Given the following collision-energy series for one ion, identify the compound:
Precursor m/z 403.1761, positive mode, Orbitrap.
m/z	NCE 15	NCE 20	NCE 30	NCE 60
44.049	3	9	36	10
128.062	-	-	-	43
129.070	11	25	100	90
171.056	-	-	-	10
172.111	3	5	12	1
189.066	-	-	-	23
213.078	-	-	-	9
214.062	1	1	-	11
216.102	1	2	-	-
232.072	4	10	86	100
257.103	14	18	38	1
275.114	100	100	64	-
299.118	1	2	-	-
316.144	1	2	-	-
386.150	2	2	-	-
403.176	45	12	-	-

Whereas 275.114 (C13H15N4O3+) is the most intense fragment under gentle conditions, 232.072 (C11H10N3O3+) prevails under harsh ones.
Question: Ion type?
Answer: [M+H]+
Question: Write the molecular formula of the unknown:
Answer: C23H22N4O3
Question: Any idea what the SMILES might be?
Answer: NC(=O)c1cc(C(=O)N2CCOC3(CCc4ccccc43)C2)nn1-c1ccccc1
